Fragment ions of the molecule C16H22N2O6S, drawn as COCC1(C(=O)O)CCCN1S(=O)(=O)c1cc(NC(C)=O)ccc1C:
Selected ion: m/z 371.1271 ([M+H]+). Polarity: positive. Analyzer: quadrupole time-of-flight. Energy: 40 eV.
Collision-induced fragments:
148.0763 999 C9H10NO+
106.0657 603 C7H8N+
114.0917 448 C6H12NO+
112.0759 369 C6H10NO+
113.0835 242 C6H11NO+
82.0646 190 C5H8N+
98.0601 143 C5H8NO+
107.0500 109 C7H7O+
80.0493 103 C5H6N+
135.0921 91
79.0539 80 C6H7+
154.0335 74
170.0264 72 C7H8NO2S+
128.0715 70 C6H10NO2+
120.0822 50 C8H10N+
85.0649 29 C5H9O+
CCS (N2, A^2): 176.6
